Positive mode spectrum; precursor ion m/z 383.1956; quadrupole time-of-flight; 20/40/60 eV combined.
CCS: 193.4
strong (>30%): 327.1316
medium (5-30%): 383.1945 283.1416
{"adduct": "[M+Na]+", "formula": "C20H28N2O4", "fragments": "327.1316 C16H20N2NaO4+; 283.1416 C15H20N2NaO2+", "groups": "amide; carbamate; benzene ring", "smiles": "Cc1ccc(NC(=O)OC(C)(C)C)c2c1N(C(=O)C1CCCO1)CCC2"}
